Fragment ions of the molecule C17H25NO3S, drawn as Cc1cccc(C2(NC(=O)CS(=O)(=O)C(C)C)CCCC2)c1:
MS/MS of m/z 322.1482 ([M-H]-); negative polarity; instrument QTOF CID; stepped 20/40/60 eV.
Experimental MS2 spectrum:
strong (>30%): 322.148 [C17H24NO3S-] 121.033 [C4H9O2S-] 78.986 [CH3O2S-]
medium (5-30%): 216.139 [C14H18NO-] 63.963 [O2S-] 280.102 [C14H18NO3S-]
